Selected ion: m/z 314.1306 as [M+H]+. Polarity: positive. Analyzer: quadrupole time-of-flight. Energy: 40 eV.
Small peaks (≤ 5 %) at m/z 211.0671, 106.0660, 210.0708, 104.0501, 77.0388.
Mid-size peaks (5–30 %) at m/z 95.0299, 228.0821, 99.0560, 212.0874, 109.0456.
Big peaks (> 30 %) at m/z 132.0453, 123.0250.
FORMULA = C17H16FN3O2
SMILES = O=C(Nc1ccccc1CN1CCNC1=O)c1cccc(F)c1
